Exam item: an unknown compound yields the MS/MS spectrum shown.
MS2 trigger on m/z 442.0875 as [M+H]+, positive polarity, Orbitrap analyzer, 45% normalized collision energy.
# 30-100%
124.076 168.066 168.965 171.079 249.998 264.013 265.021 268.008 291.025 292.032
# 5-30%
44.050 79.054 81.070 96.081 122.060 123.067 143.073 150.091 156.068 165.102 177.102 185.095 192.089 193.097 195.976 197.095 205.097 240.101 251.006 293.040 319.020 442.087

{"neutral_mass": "441.0800", "formula": "C20H20BrN5O2", "groups": "amide; benzene ring; aryl bromide", "smiles": "O=C(c1noc2c1CCCC2)N1CCn2c(Cc3cccc(Br)c3)nnc2C1"}
